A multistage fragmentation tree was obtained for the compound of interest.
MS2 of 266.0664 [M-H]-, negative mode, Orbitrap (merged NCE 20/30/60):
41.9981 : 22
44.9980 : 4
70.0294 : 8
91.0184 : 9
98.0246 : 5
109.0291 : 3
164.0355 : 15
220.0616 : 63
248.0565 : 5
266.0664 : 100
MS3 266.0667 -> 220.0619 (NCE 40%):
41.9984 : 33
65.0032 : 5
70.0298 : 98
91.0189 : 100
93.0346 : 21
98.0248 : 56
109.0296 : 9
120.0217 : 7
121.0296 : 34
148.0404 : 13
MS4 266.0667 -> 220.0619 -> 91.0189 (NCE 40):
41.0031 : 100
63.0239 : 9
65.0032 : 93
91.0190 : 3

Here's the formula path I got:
C12H12NO6- -(CH2O2)-> C11H10NO4- -(C5H7NO3)-> C6H3O-
formula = C12H13NO6
smiles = OC(=O)C(C)(O)CNC(=O)c1ccc2c(c1)OCO2
